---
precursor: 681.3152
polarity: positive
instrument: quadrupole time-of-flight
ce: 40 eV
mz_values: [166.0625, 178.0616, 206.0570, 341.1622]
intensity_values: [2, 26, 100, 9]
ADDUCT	[2M+H]+
FORMULA	C18H20N4O3
FRAGMENTS	341.1622 C18H21N4O3+; 206.0570 C9H8N3O3+; 178.0616 C8H8N3O2+
SMILES	CCc1cccc(C)c1NC(=O)Cn1c(=O)c(C#N)c(C)n(C)c1=O
